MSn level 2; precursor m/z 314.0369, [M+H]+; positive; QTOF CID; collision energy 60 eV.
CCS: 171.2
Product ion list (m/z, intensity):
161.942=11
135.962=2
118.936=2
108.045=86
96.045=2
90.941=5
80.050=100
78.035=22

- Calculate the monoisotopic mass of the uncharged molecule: 313.0288
- PRECURSOR_FORMULA: C12H13ClN3O3S+
- Fragment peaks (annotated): 161.942 C4HClNO2S+, 108.045 C6H6NO+, 80.050 C5H6N+, 78.035 C5H4N+
- Top-ranked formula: C12H12ClN3O3S
- Output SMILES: CCOc1ncccc1CNC(=O)c1snc(O)c1Cl
- Record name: 4-chloro-N-[(2-ethoxypyridin-3-yl)methyl]-3-hydroxy-1,2-thiazole-5-carboxamide
